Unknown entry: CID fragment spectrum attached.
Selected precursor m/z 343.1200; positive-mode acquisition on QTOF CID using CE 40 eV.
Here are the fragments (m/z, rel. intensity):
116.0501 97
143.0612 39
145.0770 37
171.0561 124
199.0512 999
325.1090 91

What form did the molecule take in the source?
[M+H]+
What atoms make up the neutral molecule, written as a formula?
C20H14N4O2
2D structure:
O=C(Nc1cccc2cccnc12)c1ccc(-c2ccccn2)[nH]c1=O
